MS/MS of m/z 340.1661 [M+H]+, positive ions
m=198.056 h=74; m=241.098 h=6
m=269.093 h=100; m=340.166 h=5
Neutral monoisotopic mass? 339.1583. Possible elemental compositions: C12H21N9OS (-0.5 ppm), C10H23FN7O3P (+1.2 ppm), C19H21N3O3 (+1.6 ppm), C14H21F4N3O2 (+5.4 ppm), C16H22F5NO (-9.8 ppm); 44 CHNOPSFCl formulas within 10 ppm. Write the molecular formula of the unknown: C19H21N3O3. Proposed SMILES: O=C(CN(C)C(=O)c1ccccc1Oc1cccnc1)N1CCCC1. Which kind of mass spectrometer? Bruker timsTOF Pro 2. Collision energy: 20 eV. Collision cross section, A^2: 177.4.
